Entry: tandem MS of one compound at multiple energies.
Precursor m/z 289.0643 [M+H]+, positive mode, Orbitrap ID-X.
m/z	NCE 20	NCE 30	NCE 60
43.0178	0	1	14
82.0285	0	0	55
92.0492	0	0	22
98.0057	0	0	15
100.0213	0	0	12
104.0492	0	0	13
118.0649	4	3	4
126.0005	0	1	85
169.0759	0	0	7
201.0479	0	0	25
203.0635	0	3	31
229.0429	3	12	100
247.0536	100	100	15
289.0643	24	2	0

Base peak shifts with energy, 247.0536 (C12H11N2O2S+) first, then 229.0429 (C12H9N2OS+) at the top of the ramp.
Question: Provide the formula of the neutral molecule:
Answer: C14H12N2O3S
Question: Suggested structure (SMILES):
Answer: O=C(O)C=Cc1csc(N(C(C)=O)c2ccccc2)n1
